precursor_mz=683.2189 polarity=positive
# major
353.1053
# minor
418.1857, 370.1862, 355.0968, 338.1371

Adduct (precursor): [2M+Na]+. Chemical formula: C16H18N4O2S. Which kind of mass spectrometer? Bruker timsTOF Pro 2. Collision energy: 20 eV. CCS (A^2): 260.3.
